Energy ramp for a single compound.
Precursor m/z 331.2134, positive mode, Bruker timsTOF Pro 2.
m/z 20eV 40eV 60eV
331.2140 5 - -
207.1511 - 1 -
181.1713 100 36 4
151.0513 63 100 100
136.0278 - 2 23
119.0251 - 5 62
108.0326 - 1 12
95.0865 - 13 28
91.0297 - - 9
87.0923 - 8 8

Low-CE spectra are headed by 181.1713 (C11H21N2+); high-CE spectra are headed by 151.0513 (C7H7N2O2+).
{"adduct": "[M+H]+", "formula": "C18H26N4O2", "smiles": "COc1cc(NC(=O)N2CCN(C3CC4CCC3C4)CC2)ccn1", "name": "4-{bicyclo[2.2.1]heptan-2-yl}-N-(2-methoxypyridin-4-yl)piperazine-1-carboxamide"}
